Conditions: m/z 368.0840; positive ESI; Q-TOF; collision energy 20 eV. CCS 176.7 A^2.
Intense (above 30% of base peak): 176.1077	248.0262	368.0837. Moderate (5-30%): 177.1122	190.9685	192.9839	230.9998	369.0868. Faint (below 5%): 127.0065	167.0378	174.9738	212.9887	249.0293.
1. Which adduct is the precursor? [M+H]+
2. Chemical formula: C16H18ClN3O3S
3. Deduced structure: CC1CN(S(=O)(=O)c2cc(Cl)cnc2N)C(c2ccccc2)CO1
